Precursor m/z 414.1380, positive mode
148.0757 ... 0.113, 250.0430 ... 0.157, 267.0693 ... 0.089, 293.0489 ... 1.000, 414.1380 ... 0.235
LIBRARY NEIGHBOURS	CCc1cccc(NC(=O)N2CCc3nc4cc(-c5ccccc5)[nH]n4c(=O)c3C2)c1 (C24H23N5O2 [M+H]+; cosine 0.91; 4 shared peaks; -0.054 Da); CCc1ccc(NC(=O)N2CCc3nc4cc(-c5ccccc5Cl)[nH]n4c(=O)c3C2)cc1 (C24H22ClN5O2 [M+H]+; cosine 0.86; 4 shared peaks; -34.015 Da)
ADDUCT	[M+H]+
FORMULA	C22H21ClFN3O2
PRECURSOR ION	C22H22ClFN3O2+
GROUPS	urea; benzene ring; pyridine; aryl fluoride; aryl chloride
SMILES	Cc1ccc(C)c(NC(=O)N2CCc3c(c(=O)c4ccc(Cl)c(F)c4n3C)C2)c1
INSTRUMENT	Orbitrap ID-X
COLLISION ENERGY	NCE 20%
